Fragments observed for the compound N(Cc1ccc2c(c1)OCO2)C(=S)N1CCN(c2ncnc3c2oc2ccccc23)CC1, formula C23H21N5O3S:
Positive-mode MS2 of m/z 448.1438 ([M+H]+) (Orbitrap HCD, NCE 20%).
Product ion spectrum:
>30%: 135.0438, 255.1241
5-30%: 448.1433
<5%: 297.0807
